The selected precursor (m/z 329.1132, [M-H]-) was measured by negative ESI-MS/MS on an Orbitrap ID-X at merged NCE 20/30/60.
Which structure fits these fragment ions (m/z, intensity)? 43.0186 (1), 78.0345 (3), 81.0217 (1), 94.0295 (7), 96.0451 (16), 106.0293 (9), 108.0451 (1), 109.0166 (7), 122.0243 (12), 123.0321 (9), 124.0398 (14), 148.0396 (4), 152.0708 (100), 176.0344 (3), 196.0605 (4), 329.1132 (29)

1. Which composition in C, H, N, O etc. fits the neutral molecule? C17H18N2O5
2. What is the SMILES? CCOc1cn(C)c(C(=O)NCc2ccc3c(c2)OCO3)cc1=O
